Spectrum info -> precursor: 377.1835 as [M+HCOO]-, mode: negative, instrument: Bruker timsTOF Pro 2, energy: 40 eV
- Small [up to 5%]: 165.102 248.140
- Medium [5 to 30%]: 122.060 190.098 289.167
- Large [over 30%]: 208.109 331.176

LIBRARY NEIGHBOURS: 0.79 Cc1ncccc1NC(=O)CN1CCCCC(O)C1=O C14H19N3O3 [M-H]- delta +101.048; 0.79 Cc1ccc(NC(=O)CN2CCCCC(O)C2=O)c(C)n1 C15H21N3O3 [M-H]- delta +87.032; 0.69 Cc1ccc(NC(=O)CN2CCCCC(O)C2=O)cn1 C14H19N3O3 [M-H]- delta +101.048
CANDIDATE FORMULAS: C17H24N4O3 (+1.4 ppm), C14H28N4O3S (-8.8 ppm), C12H22F2N8O (-9.5 ppm); 25 CHNOPSFCl formulas within 10 ppm
FORMULA: C17H24N4O3
FRAGMENTS: 331.176 C17H23N4O3-; 289.167 C15H21N4O2-; 208.109 C10H14N3O2-; 190.098 C10H12N3O-; 122.060 C7H8NO-
NEUTRAL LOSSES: CH2O2 (formic acid from the adduct) to 331.176
GROUPS: amide; lactam; pyrazole
SMILES: Cn1cc(C(=O)NC2CC(=O)N(C3CC3)C2)c(C2CCOCC2)n1
